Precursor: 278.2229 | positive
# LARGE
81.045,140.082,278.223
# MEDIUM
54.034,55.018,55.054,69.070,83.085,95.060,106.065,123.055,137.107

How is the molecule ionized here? [M+H]+. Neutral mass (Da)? 277.2154. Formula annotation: C16H27N3O. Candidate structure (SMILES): CC1(C)CC(NC(=O)CCc2cn[nH]c2)CC(C)(C)C1. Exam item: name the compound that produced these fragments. 3-(1H-PYRAZOL-4-YL)-N-(3,3,5,5-TETRAMETHYLCYCLOHEXYL)PROPANAMIDE. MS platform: Orbitrap ID-X, MSn scans merged into one pseudo-MS2. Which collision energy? merged NCE 20/30/40/60.
